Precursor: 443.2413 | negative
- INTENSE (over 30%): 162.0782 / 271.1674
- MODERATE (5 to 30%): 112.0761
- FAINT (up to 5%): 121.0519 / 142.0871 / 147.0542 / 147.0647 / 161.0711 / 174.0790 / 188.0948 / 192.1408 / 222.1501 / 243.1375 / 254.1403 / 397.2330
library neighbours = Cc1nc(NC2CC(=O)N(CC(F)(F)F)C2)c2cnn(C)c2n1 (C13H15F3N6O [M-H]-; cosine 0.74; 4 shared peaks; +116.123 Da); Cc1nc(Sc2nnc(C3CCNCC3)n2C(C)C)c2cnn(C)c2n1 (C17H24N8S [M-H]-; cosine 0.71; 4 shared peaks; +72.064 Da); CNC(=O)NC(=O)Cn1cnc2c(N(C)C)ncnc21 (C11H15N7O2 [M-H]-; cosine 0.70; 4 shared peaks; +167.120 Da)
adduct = [M+HCOO]-
formula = C21H30N6O2
fragments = 271.1674 C14H19N6-, 222.1501 C13H20NO2-, 174.0790 C8H8N5-, 162.0782 C7H8N5-, 142.0871 C7H12NO2-, 112.0761 C6H10NO-
smiles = n1c(C)nc2c(cnn2C)c1N1CCC2(NC(=O)CC3CCOCC3)CCCC12
instrument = Bruker timsTOF Pro 2
collision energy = 60 eV
ccs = 212.8
